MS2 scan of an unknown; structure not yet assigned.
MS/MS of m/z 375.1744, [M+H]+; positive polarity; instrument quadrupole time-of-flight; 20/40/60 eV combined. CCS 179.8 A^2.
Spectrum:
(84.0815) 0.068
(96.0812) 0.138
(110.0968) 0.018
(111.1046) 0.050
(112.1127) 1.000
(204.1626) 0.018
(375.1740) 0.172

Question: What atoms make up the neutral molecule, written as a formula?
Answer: C20H26N2O3S
Question: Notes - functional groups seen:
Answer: methoxy; tertiary amine; aniline nitrogen; sulfonamide; benzene ring; piperidine
Question: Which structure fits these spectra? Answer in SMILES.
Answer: C1CN(CC)CCC1N(c1ccccc1)S(=O)(=O)c1ccccc1OC
